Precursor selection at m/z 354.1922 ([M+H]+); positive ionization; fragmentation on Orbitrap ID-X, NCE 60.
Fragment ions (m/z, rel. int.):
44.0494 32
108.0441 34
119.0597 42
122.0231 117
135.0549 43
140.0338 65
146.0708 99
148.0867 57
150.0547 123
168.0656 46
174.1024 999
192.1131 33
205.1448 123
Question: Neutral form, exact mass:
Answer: 353.1852
Question: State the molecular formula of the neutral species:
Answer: C19H23N5O2
Question: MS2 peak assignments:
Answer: 205.1448 C11H17N4+, 174.1024 C10H12N3+, 150.0547 C8H8NO2+, 148.0867 C8H10N3+, 146.0708 C8H8N3+, 135.0549 C7H7N2O+, 122.0231 C6H4NO2+, 119.0597 C7H7N2+
Question: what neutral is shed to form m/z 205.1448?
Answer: C8H7NO2
Question: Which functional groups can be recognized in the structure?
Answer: amide, pyridine
Question: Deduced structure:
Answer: CCOc1ncccc1C(=O)N(C)C1CN(c2cc3c(nn2)CCC3)C1
